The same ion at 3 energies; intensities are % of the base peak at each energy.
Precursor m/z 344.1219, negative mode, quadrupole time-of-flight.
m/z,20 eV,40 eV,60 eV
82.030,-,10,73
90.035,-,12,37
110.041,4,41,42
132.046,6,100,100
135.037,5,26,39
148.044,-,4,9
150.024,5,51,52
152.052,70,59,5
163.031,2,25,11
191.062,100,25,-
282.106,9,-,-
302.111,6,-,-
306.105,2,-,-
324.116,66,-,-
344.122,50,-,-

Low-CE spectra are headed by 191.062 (C10H8FN2O-); high-CE spectra are headed by 132.046 (C8H6NO-).
1. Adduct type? [M-H]-
2. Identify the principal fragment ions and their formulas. 324.116 C18H15FN3O2-, 191.062 C10H8FN2O-, 163.031 C8H4FN2O-, 152.052 C8H7FNO-, 150.024 C7H3FN2O-, 135.037 C7H4FN2-, 132.046 C8H6NO-, 110.041 C6H5FN-
3. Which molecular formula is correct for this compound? C18H17F2N3O2
4. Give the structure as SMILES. CC(=O)Nc1ccc(F)c(C(=O)Nc2ccc(F)cc2NC2CC2)c1
